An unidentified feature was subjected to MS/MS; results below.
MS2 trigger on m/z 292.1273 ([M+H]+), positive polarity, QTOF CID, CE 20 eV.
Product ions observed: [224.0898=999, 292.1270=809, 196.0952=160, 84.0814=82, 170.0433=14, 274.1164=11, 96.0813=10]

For [M+H]+ the neutral molecule weighs 292.1273 - 1.0073 = 291.1200.
Accurate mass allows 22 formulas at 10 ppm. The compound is C12H16F3N3O2 (+1.9 ppm, 5 rings plus double bonds).
Fragment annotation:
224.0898 C9H13F3NO2+, loss of C3H4N2
196.0952 C8H13F3NO+, loss of C4H4N2O
84.0814 C5H10N+, loss of C7H7F3N2O2; tetrahydropyridinium (piperidine type)
Verdict: O=C(COCC(F)(F)F)N1CCCC(n2cccn2)C1 (formula C12H16F3N3O2).
